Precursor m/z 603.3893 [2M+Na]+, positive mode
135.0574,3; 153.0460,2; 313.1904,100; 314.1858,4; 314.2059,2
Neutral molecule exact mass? 290.1994
Anyone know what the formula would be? C17H26N2O2
What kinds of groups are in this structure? amide, alcohol, aniline nitrogen, benzene ring, piperidine
Structure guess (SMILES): Cc1cc(C(=O)N2CCCCC2C)ccc1NCCCO
Instrument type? Bruker timsTOF Pro 2
Collision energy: 60 eV
CCS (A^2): 255.9
